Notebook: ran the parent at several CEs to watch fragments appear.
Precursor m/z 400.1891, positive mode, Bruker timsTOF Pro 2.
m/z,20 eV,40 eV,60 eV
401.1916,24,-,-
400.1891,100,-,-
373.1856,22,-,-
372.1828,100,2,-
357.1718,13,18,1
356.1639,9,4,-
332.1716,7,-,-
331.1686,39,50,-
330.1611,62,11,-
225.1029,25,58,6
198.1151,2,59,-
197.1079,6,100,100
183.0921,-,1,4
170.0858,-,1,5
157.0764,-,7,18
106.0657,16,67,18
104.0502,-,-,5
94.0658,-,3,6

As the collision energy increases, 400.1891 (C22H22N7O+) gives way to 197.1079 (C13H13N2+) as the dominant ion.
ADDUCT: [M+H]+
FORMULA: C22H21N7O
SMILES: O=C(Nc1ccc(Cc2nnn[nH]2)cc1)C1CCn2c(cnc2-c2ccccc2)C1
